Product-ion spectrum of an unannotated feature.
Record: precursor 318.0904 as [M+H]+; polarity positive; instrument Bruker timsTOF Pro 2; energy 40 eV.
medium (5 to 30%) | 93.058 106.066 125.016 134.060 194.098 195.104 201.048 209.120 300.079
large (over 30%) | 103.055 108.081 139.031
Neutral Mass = 317.0819
Precursor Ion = C17H17ClNO3+
Fragments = 139.031 C8H8Cl+; 108.081 C7H10N+; 103.055 C8H7+
Diagnostic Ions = 125.016 = chlorobenzyl
Formula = C17H16ClNO3
Rdbe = 10
Smiles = c1(C)ccc(C(=O)O)cc1NC(=O)CCc1cccc(Cl)c1
Name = 3-[3-(3-chlorophenyl)propanamido]-4-methylbenzoic acid
